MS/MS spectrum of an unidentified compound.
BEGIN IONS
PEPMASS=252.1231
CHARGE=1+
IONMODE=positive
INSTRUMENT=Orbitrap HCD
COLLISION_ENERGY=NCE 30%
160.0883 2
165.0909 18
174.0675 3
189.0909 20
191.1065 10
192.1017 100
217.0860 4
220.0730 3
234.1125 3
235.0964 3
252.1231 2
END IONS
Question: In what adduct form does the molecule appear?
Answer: [M+H]+
Question: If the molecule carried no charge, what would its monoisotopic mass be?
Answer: 251.1158
Question: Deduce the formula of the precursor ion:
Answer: C13H18NO4+
Question: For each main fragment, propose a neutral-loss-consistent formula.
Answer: 192.1017 C11H14NO2+, 189.0909 C12H13O2+, 165.0909 C10H13O2+
Question: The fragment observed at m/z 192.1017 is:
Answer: C11H14NO2+
Question: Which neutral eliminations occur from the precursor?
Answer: C2H4O2 (acetic acid) to 192.1017
Question: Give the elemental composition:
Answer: C13H17NO4
Question: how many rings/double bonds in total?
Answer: 6
Question: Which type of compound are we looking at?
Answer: Organoheterocyclic compounds / Tetrahydroisoquinolines
Question: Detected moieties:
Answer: carboxylic acid, methoxy, secondary amine, benzene ring
Question: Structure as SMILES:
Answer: COc1cc2c(cc1OC)C(CC(=O)O)NCC2
